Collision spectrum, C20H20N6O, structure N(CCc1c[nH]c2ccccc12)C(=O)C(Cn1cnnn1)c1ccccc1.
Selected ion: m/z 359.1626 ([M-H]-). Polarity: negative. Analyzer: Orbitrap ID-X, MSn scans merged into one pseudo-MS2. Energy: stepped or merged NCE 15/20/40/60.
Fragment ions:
No. ProductMz height label
1 41.0141 9
2 41.9981 8 CNO-
3 69.0199 32
4 96.0199 14
5 97.0278 78
6 146.0607 7 C9H8NO-
7 188.0819 100
8 289.1331 16
9 331.1535 5
